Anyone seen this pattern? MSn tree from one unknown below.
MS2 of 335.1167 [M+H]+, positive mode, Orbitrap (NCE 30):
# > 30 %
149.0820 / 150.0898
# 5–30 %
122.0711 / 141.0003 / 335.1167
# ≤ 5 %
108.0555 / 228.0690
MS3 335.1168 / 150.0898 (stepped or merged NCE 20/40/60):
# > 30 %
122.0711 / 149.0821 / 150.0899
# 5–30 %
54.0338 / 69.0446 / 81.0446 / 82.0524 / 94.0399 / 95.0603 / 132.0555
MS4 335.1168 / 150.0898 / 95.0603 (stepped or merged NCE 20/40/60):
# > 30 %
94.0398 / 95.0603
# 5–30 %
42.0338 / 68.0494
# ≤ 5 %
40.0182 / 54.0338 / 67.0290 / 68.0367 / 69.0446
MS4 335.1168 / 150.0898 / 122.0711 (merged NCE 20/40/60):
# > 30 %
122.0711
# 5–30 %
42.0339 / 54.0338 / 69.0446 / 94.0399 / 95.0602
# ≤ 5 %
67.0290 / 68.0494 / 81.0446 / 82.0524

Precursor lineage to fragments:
C15H19N4O3S+, minus C8H9O3S gives C7H10N4+, minus CH2N gives C6H8N3+
Suggest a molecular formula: C15H18N4O3S
Tentative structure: O(CC)c1ccccc1S(=O)(=O)NCCn1ccn2nccc12
